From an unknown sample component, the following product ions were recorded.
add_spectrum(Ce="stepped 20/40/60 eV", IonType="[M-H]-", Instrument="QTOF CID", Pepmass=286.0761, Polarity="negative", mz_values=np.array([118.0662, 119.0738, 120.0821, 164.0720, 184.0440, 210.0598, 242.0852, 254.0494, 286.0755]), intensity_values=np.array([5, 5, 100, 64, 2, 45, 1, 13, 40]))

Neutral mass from [M-H]-: 286.0761 + 1.0073 = 287.0834 Da.
35 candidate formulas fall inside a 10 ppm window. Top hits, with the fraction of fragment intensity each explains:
C10H11F2N5O3 +1.3 ppm, 100%
C12H17NO5S +2.2 ppm, 100%
C13H13N5OS -2.5 ppm, 100%
C10H11F2N5O3 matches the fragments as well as C12H17NO5S; still, the formula is C12H17NO5S (+2.2 ppm, RDBE 5).
Going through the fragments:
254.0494 C11H12NO4S-, loss of methanol (CH4O)
210.0598 C10H12NO2S-, loss of C2H4O3
164.0720 C9H10NO2-, loss of C3H6O3S
120.0821 C8H10N-, loss of C4H6O5S
119.0738 C8H9N-, loss of C4H7O5S
118.0662 C8H8N-, loss of C4H8O5S
Verdict: C(COC)S(=O)(=O)Nc1cc(C)c(C)cc1C(=O)O (formula C12H17NO5S).
